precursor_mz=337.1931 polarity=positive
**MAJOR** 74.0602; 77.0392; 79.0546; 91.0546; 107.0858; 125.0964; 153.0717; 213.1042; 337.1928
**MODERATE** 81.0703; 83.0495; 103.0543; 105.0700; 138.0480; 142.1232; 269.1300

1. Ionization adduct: [M+H]+
2. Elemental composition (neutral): C18H25FN2O3
3. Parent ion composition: C18H26FN2O3+
4. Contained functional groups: methoxy; urea; benzene ring; aryl fluoride
5. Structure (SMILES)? N(C(=O)NC1CCOC(C2CC2)C1)C(C)c1ccc(F)c(OC)c1
6. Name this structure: 1-(2-cyclopropyloxan-4-yl)-3-[1-(4-fluoro-3-methoxyphenyl)ethyl]urea
7. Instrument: Bruker timsTOF Pro 2
8. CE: stepped 20/40/60 eV
9. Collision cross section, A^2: 180.7
